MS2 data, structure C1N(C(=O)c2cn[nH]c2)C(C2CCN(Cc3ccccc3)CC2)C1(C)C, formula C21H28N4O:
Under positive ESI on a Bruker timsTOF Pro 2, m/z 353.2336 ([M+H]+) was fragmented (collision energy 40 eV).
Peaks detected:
strong (>30%): 91.0551 [C7H7+] 95.0248 [C4H3N2O+]
medium (5-30%): 120.0814 [C8H10N+] 152.1443 [C10H18N+] 185.0716 [C11H9N2O+] 230.1910 [C16H24N+] 242.1914 [C17H24N+] 353.2340 [C21H29N4O+]
weak (<5%): 82.0662 [C5H8N+] 123.1174 [C9H15+] 124.0511 [C5H6N3O+] 138.1282 [C9H16N+] 140.1444 [C9H18N+] 146.0968 [C10H12N+] 150.1293 [C10H16N+] 174.1288 [C12H16N+] 259.2181 [C17H27N2+]
CCS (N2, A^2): 186.1
